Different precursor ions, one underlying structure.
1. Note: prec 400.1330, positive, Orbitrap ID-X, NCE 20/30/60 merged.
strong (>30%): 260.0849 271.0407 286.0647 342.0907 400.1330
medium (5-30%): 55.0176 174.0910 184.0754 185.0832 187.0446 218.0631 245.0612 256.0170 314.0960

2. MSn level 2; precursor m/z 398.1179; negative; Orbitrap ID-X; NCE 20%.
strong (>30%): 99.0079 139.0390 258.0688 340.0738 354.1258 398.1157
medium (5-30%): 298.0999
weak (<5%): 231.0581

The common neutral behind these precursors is 399.1257 from 400.1330 as [M+H]+, 399.1252 from 398.1179 as [M-H]-.
Assigned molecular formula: C20H21N3O4S. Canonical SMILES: COc1ccc2[nH]c(C)c(-c3csc(NC(=O)C4CC(=O)OC4(C)C)n3)c2c1.
